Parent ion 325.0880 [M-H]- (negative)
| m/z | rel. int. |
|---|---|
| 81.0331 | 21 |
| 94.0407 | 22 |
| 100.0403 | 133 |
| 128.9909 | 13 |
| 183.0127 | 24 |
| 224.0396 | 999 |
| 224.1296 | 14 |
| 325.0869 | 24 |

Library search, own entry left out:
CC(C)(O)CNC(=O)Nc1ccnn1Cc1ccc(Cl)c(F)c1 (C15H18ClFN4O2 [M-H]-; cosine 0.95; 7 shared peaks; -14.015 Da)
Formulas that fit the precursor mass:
C14H16ClFN4O2 (+2.1 ppm), C14H15F5O3 (+3.5 ppm), C14H24ClFOS2 (+3.6 ppm), C13H20ClFO6 (+6.2 ppm), C9H18F4N2O4S (+9.0 ppm); 73 CHNOPSFCl formulas within 10 ppm
Best-fit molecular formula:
C14H16ClFN4O2
Exercise: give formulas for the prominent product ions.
224.0396 C10H8ClFN3-; 100.0403 C4H6NO2-
Structure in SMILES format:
CC(CO)NC(=O)Nc1ccnn1Cc1ccc(Cl)c(F)c1
MS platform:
Bruker timsTOF Pro 2
Collision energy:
20 eV
Collision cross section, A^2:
174.9
